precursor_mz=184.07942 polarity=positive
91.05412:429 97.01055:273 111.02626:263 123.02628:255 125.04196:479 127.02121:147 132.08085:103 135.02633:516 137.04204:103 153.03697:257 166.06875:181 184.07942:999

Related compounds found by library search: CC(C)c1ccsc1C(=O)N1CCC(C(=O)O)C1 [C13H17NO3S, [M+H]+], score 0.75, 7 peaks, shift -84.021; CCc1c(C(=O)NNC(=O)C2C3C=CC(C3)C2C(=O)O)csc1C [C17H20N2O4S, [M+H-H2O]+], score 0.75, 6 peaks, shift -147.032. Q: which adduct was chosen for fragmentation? [M+H]+. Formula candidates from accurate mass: C9H13NOS (+2.0 ppm), C6H14FNO2S (-4.3 ppm). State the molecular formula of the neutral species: C9H13NOS. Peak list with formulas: 135.02633 C8H7S+, 125.04196 C7H9S+, 97.01055 C5H5S+. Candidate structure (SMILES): CNCC1OCCc2ccsc21. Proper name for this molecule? Ulotaront. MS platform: Orbitrap ID-X. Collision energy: stepped or merged NCE 20/30/60.
